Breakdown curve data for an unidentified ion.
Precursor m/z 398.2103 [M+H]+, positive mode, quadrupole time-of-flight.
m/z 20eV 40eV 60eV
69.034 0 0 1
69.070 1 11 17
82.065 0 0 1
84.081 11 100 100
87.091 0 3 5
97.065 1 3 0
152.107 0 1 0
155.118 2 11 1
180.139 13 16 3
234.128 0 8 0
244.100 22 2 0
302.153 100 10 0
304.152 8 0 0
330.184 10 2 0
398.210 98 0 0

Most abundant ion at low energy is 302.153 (C13H24N3O3S+); at high energy it is 84.081 (C5H10N+).
{"fragments": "330.184 C15H28N3O3S+; 302.153 C13H24N3O3S+; 244.100 C11H18NO3S+; 180.139 C11H18NO+; 155.118 C8H15N2O+; 84.081 C5H10N+; 69.070 C5H9+", "formula": "C19H31N3O4S", "smiles": "O=C(C1CC1)N1CCN(S(=O)(=O)C2CCCN(C(=O)C3CCCC3)C2)CC1"}
